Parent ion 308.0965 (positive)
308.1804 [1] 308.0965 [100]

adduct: [M+H]+
neutral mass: 307.0892
formula: C16H13N5S
instrument: Orbitrap ID-X
collision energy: NCE 20
